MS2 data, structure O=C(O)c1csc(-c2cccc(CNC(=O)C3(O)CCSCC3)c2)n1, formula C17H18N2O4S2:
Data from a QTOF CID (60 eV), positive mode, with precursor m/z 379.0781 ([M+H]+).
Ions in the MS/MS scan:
91.055, 211 / 99.027, 219 / 116.050, 183 / 128.050, 598 / 130.066, 253 / 134.019, 242 / 140.050, 321 / 141.058, 255 / 147.027, 520 / 172.022, 597 / 173.029, 999 / 174.037, 625 / 200.017, 462 / 202.032, 859 / 217.044, 227 / 218.028, 951
